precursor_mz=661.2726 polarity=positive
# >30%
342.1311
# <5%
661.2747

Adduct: [2M+Na]+
Neutral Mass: 319.1420
Formula: C17H21NO5
Fragments: 342.1311 C17H21NNaO5+
Instrument: Bruker timsTOF Pro 2
Collision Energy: 20 eV
Ccs: 237.7
